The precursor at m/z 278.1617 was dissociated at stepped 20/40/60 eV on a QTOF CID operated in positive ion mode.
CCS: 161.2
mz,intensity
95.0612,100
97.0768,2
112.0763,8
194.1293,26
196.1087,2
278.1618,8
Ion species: [M+H]+. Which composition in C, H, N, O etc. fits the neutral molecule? C13H19N5O2. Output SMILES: Cc1noc(C2C(C)OCCN2Cc2nccn2C)n1.
